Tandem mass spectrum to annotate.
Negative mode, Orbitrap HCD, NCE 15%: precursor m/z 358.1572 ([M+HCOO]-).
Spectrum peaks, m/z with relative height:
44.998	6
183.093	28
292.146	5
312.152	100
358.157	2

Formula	C18H20FN3O
Groups	urea, benzene ring, pyridine
Smiles	Cc1cc(NC(=O)NC2CC(C)(F)C2)ccc1-c1ccncc1
